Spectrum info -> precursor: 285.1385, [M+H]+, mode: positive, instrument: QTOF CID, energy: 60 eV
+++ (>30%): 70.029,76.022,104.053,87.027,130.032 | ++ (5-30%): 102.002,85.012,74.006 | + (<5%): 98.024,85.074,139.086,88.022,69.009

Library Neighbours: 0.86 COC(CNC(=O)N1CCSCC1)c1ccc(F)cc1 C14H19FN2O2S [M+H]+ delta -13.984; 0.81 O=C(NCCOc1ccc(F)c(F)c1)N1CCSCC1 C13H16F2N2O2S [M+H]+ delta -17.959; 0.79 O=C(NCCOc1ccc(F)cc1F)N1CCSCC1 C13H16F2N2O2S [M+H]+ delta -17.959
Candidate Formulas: C10H14F2N8 (+1.0 ppm), C12H20N4O2S (+1.9 ppm), C10H22FN2O4P (+3.9 ppm), C9H18F2N4O4 (+5.7 ppm); 23 CHNOPSFCl formulas within 10 ppm
Formula: C12H20N4O2S
Groups: urea, thioether
Smiles: CC(C)c1noc(CCNC(=O)N2CCSCC2)n1
Name: N-{2-[3-(propan-2-yl)-1,2,4-oxadiazol-5-yl]ethyl}thiomorpholine-4-carboxamide
